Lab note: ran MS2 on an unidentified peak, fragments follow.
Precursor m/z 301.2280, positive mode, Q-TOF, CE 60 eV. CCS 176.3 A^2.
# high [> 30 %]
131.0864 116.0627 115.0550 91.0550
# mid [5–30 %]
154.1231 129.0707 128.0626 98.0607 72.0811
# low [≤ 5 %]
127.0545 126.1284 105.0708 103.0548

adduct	[M+H]+
formula	C19H28N2O
name	2,2-dimethyl-3-[(7-methyl-2,3-dihydro-1H-inden-1-yl)amino]-1-(pyrrolidin-1-yl)propan-1-one
smiles	Cc1cccc2c1C(NCC(C)(C)C(=O)N1CCCC1)CC2
